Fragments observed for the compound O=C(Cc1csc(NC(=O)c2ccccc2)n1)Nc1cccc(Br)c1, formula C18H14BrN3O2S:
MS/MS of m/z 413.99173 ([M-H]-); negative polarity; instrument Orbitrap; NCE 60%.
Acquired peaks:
145.04050 (999)
57.97519 (273)
137.00639 (213)
217.04423 (204) [C11H9N2OS-]
190.03319 (40)
